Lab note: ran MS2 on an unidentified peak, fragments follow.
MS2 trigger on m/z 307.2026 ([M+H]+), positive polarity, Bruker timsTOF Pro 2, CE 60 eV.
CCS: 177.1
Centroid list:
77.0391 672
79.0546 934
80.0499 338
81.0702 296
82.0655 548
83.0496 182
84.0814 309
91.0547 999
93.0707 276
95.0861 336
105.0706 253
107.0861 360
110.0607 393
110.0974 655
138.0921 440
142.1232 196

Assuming [M+H]+, what neutral mass results? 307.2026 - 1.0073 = 306.1953 Da.
15 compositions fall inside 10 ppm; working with C17H26N2O3 (+3.2 ppm; RDBE 6).
Interpretation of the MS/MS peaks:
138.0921 C8H12NO+, loss of C9H15NO2
110.0974 C7H12N+, loss of C10H15NO3
110.0607 C6H8NO+, loss of C11H19NO2
91.0547 C7H7+, loss of C10H20N2O3
82.0655 C5H8N+, loss of C12H19NO3
79.0546 C6H7+, loss of C11H20N2O3
77.0391 C6H5+, loss of C11H22N2O3
For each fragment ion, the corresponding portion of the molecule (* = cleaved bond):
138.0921 *Cc1c(CC)noc1CC
Which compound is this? 2-(3,5-diethyl-1,2-oxazol-4-yl)-1-{9-hydroxy-3-azabicyclo[3.3.1]nonan-3-yl}ethan-1-one, C17H26N2O3, SMILES o1nc(CC)c(CC(=O)N2CC3CCCC(C2)C3O)c1CC.
